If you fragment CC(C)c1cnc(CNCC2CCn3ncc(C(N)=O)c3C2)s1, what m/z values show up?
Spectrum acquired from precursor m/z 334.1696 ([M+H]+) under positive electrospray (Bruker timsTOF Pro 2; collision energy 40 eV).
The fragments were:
• 77.039 [9]
• 79.055 [20] [C6H7+]
• 85.012 [6]
• 113.043 [57]
• 128.053 [100] [C6H10NS+]
• 133.077 [6] [C8H9N2+]
• 134.073 [4]
• 140.053 [52] [C7H10NS+]
• 161.072 [43] [C9H9N2O+]
• 162.103 [18] [C9H12N3+]
• 190.098 [81] [C10H12N3O+]
• 260.123 [5] [C14H18N3S+]
